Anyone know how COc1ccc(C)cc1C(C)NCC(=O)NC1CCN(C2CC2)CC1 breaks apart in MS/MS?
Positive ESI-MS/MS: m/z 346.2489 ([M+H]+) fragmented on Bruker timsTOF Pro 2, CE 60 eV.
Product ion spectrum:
dominant: 91.0547 [C7H7+] / 117.0705 [C9H9+] / 119.0858 [C9H11+]
intermediate: 103.0547 [C8H7+] / 104.0625 [C8H8+] / 115.0539 [C9H7+] / 134.0724 [C7H8N3+] / 149.0967 [C10H13O+]
Collision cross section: 198.2
